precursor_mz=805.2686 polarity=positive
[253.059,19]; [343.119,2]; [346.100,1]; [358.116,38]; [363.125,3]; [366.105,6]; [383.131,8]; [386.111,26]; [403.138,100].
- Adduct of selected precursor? [2M+H]+
- MONOISOTOPIC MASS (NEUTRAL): 402.1304
- what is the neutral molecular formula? C20H17F3N4O2
- Enter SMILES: Cc1ccccc1-n1ncc(C(=O)Nc2ccc(CC(N)=O)cc2)c1C(F)(F)F
- Instrument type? Bruker timsTOF Pro 2
- CE: 20/40/60 eV combined
- Collision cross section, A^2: 290.0
